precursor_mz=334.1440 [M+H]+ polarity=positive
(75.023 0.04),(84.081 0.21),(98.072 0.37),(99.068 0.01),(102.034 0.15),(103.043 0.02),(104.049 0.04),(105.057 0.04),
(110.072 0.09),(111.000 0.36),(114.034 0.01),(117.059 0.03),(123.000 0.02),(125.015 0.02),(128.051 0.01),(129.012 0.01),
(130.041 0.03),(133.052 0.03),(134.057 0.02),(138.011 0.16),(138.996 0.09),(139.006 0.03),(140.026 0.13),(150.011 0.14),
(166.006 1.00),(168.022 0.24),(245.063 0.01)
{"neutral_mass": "333.1356", "formula": "C16H20ClN5O", "fragments": "166.006 C8H5ClNO+; 111.000 C6H4Cl+; 98.072 C4H8N3+", "smiles": "Cc1nnc(CNc2ccc(Cl)cc2C(=O)N2CCCC2)n1C", "instrument": "Bruker timsTOF Pro 2", "collision_energy": "60 eV"}
